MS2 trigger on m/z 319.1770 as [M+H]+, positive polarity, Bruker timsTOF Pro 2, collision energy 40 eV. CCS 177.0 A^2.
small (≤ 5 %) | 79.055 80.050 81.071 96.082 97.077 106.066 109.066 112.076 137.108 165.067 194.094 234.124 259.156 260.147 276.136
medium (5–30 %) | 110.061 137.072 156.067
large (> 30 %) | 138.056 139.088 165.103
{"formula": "C16H22N4O3", "smiles": "CCCc1nc(C(=O)N2CCCC(c3nnc(C)o3)C2C)co1"}
